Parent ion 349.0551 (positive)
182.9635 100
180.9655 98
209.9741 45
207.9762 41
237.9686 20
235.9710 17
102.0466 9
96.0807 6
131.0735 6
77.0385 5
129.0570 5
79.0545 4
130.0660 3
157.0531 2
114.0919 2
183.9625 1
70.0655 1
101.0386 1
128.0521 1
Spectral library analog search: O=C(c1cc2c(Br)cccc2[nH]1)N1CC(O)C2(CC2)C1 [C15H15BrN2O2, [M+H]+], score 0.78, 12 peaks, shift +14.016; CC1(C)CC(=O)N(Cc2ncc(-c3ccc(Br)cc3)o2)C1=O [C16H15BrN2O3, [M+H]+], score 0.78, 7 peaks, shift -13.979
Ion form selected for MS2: [M+H]+
Chemical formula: C16H17BrN2O2
Which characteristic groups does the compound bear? amide; benzene ring; indole; aryl bromide
Molecular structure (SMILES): Cc1ccc(Br)c2[nH]c(C(=O)NC3CC4CCC3O4)cc12
MS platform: Bruker timsTOF Pro 2
Collision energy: 60 eV
Collision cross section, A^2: 174.3
